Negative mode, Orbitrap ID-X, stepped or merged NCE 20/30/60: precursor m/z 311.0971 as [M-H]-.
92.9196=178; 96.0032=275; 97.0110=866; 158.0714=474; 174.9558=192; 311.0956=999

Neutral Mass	312.1045
Candidate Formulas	C16H16N4OS (-0.3 ppm), C13H17FN4O2S (-4.0 ppm), C14H23Cl2FO2 (-4.9 ppm); 25 CHNOPSFCl formulas within 5 ppm
Formula	C16H16N4OS
Smiles	Cn1nc(-c2ccncc2)cc1CNC(=O)Cc1cccs1
